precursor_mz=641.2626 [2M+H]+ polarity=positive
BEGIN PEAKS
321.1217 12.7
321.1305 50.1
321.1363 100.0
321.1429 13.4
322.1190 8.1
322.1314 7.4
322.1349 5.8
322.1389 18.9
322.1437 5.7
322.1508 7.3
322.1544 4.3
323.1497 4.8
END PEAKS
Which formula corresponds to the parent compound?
C18H16N4O2
Note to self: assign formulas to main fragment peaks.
321.1363 C18H17N4O2+
What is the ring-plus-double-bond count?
13
Instrument:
Bruker timsTOF Pro 2
Collision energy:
20 eV
Collision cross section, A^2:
247.0
